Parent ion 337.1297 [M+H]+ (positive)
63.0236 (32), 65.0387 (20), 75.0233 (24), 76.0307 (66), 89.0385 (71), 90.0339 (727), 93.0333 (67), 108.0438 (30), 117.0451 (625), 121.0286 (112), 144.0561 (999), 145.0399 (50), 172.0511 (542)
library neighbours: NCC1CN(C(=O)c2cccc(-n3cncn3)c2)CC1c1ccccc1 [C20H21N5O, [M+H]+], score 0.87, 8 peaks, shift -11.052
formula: C18H16N4O3
fragments: 172.0511 C9H6N3O+, 144.0561 C8H6N3+, 121.0286 C7H5O2+, 93.0333 C6H5O+, 90.0339 C6H4N+, 89.0385 C7H5+, 76.0307 C6H4+
rdbe: 13
smiles: CCOC(=O)c1ccc(NC(=O)c2cccc(-n3cncn3)c2)cc1
instrument: Bruker timsTOF Pro 2
collision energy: 60 eV
ccs: 182.9
